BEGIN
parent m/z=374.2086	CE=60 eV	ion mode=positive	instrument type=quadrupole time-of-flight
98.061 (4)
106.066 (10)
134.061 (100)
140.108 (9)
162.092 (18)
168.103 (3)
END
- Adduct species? [M+H]+
- Deduce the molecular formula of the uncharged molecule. C20H27N3O4
- Give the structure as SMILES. O=C(NC1CCCOC1c1ccncc1)C1CCC(C(=O)N2CCCC2)O1
- Compound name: (2S,5R)-N-[(2R,3S)-2-(pyridin-4-yl)oxan-3-yl]-5-(pyrrolidine-1-carbonyl)oxolane-2-carboxamide
